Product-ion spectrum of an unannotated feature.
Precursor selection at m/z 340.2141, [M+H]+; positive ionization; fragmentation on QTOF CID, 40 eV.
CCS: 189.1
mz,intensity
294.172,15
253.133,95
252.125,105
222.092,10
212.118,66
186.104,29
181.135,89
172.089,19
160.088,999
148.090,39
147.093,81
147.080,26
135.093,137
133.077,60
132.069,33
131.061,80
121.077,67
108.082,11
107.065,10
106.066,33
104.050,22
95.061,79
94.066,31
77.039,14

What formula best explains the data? C19H25N5O
SMILES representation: CCOCC1CN(c2nc(C)cc(C)c2C#N)CC1c1cnn(C)c1
